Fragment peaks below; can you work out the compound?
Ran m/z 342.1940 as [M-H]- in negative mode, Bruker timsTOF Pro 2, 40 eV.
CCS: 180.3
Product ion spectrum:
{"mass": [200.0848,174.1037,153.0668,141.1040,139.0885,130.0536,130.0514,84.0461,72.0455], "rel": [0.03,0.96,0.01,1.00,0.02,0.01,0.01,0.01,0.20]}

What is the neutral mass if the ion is [M-H]-? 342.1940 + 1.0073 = 343.2013 Da.
Exam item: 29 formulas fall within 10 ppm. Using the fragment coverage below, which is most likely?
C18H25N5O2 +1.3 ppm, 100%
C15H26FN5O3 -2.0 ppm, 100%
C16H30N3O3P -3.5 ppm, 100%
Tie-break: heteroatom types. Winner C18H25N5O2 (+1.3 ppm, RDBE 9); runner-up C15H26FN5O3 needs more element kinds.
Interpretation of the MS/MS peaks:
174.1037 C10H12N3-, loss of C8H12N2O2
141.1040 C7H13N2O-, loss of C11H11N3O
72.0455 C3H6NO-, loss of C15H18N4O
Substructure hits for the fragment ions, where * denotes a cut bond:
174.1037 *NCCCc1nc2ccccc2[nH]1
141.1040 *N1CCCC(C(=O)NC)C1
Best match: N1-[3-(1H-1,3-benzodiazol-2-yl)propyl]-N3-methylpiperidine-1,3-dicarboxamide (C18H25N5O2), SMILES CNC(=O)C1CCCN(C(=O)NCCCc2nc3ccccc3[nH]2)C1
